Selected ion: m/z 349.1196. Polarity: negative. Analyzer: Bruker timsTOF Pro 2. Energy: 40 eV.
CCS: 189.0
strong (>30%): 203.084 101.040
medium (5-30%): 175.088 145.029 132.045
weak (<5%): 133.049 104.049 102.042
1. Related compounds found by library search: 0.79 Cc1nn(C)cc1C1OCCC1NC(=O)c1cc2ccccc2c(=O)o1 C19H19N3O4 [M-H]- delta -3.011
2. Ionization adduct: [M-H]-
3. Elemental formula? C20H18N2O4
4. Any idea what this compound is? N-{[3-(ethylcarbamoyl)phenyl]methyl}-1-oxo-1H-isochromene-3-carboxamide
5. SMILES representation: CCNC(=O)c1cccc(CNC(=O)c2cc3ccccc3c(=O)o2)c1
